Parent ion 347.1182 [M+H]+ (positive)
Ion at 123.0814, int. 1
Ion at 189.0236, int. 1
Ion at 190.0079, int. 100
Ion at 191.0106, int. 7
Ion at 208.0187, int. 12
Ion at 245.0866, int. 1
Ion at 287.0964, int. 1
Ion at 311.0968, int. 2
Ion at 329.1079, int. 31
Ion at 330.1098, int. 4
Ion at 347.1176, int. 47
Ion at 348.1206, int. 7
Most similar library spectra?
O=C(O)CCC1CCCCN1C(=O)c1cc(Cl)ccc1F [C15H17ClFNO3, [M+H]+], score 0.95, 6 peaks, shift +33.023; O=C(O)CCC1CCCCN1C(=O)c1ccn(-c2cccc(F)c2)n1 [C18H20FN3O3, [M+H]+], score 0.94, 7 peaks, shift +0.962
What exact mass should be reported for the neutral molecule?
346.1100
Composition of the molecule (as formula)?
C16H18N4O3S
Annotated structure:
O=C(O)CCC1CCCCN1C(=O)c1csc(-c2ncccn2)n1
Instrument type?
Bruker timsTOF Pro 2
Collision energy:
20 eV
CCS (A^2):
177.4
